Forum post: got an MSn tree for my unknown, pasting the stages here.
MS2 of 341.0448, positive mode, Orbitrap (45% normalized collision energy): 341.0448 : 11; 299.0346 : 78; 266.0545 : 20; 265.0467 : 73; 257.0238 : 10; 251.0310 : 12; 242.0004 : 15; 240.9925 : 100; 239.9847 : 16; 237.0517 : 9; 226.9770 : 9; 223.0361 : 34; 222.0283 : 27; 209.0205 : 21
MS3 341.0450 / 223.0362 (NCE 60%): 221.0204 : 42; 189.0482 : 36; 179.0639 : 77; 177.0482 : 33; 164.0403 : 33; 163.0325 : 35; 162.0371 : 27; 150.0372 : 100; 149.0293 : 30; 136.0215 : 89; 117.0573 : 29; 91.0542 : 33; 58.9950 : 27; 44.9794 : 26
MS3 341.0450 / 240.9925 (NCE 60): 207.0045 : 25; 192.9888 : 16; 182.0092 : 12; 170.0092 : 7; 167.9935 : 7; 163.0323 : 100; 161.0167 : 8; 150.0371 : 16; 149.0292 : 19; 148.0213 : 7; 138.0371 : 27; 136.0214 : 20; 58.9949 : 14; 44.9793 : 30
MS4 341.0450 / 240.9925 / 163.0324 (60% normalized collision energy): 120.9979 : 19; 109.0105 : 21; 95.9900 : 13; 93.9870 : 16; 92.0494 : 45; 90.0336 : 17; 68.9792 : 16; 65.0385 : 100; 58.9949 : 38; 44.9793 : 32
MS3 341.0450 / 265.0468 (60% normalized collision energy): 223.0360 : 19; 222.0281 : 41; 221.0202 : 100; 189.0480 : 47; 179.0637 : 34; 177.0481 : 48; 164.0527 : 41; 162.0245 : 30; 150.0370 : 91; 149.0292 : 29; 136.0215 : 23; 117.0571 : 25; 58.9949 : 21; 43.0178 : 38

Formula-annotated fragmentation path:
C14H17N2O2S3+, minus C4H6O2S gives C10H11N2S2+
C14H17N2O2S3+, minus C5H8O2 gives C9H9N2S3+, minus CH2S2 gives C8H7N2S+
{"adduct": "[M+H]+", "formula": "C14H16N2O2S3", "smiles": "c1(C)sc2nc(SCC(C)=O)nc(SCC(C)=O)c2c1C"}
